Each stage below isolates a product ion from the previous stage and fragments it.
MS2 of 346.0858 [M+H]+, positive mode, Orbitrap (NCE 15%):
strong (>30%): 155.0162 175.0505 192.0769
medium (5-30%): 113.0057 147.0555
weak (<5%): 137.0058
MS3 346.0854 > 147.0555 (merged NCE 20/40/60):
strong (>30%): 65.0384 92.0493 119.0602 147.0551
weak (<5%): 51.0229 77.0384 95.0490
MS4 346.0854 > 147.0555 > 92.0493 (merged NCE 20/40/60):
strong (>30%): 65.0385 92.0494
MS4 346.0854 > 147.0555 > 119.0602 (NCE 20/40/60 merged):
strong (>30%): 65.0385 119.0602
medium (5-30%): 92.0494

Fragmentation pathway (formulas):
C16H16N3O4S+ -(C8H9NO3S)-> C8H7N2O+ -(C2HNO)-> C6H6N+
C16H16N3O4S+ -(C8H9NO3S)-> C8H7N2O+ -(CO)-> C7H7N2+
Q: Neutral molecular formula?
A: C16H15N3O4S
Q: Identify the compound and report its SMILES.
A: O=C(O)CC(NC(=O)Cn1c(=O)[nH]c2ccccc21)c1cccs1
